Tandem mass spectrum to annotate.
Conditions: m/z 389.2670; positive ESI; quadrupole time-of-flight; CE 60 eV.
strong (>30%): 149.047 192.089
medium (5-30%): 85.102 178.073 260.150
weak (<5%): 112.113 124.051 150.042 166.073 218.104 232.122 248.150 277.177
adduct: [M+H]+
neutral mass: 388.2587
precursor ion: C20H33N6O2+
fragments: 260.150 C13H18N5O+, 192.089 C8H10N5O+, 178.073 C7H8N5O+, 149.047 C6H5N4O+, 112.113 C7H14N+, 85.102 C6H13+
formula: C20H32N6O2
smiles: CC(C)(C(=O)NC(C)C1CCCN(c2nc3c(cnn3C)c(=O)[nH]2)C1)C(C)C
